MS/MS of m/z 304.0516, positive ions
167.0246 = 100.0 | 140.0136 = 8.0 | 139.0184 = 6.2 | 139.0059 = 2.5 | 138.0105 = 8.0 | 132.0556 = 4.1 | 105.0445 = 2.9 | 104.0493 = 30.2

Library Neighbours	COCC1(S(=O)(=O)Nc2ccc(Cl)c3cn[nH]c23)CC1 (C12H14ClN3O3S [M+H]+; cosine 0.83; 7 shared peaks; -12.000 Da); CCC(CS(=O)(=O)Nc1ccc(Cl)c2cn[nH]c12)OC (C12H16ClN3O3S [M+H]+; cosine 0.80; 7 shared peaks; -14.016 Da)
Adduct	[M+H]+
Formula	C11H14ClN3O3S
Rdbe	6
Groups	methoxy, aniline nitrogen, sulfonamide, benzene ring, pyrazole, aryl chloride
Smiles	COC(C)CS(=O)(=O)Nc1cc(Cl)cc2cn[nH]c12
Instrument	Orbitrap ID-X
Collision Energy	NCE 60
